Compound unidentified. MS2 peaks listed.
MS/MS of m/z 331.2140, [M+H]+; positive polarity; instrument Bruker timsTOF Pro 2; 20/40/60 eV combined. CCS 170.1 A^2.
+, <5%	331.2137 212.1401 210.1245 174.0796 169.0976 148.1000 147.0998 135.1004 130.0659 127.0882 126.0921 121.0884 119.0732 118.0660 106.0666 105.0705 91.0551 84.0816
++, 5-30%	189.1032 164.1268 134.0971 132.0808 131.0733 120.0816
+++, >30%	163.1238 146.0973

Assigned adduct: [M+H]+. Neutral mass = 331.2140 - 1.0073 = 330.2067 Da.
Candidates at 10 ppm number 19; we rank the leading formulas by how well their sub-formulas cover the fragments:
C18H26N4O2 +3.5 ppm, 97%
C11H23FN10O +8.1 ppm, 95%
C11H26N10S +1.4 ppm, 87%
C13H24F2N8 -7.5 ppm, 87%
Parsimony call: C18H26N4O2 (+3.5 ppm, RDBE 8) beats C11H23FN10O, which covers the fragments equally but needs more heteroatom kinds.
The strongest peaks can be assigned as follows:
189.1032 C11H13N2O+, loss of C7H14N2O
163.1238 C10H15N2+, loss of C8H12N2O2
146.0973 C10H12N+, loss of C8H15N3O2
134.0971 C9H12N+, loss of C9H15N3O2
132.0808 C9H10N+, loss of C9H17N3O2
131.0733 C9H9N+, loss of C9H18N3O2
120.0816 C8H10N+, loss of C10H17N3O2
118.0660 C8H8N+, loss of C10H19N3O2
84.0816 C5H10N+, loss of C13H17N3O2; tetrahydropyridinium (piperidine type)
Putative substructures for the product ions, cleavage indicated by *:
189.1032 *C(=O)N1CCN(C)c2ccccc2C1
163.1238 *N1CCN(C)c2ccccc2C1
146.0973 *CCN(C)c1ccccc1C*
84.0816 *C1CCN(*)CC1
Best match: CC(=O)N1CCC(NC(=O)N2CCN(C)c3ccccc3C2)CC1 [C18H26N4O2]
